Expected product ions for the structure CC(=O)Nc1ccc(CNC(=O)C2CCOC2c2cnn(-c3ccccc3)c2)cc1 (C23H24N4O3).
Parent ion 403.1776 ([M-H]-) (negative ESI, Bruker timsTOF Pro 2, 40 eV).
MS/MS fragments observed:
{"m_z": [183.093, 213.103, 195.093, 92.050, 120.045],
 "rel_int": [100, 67, 18, 3, 3],
 "ann": ["C12H11N2-", "C13H13N2O-", "C13H11N2-", "C6H6N-", "C7H6NO-"]}
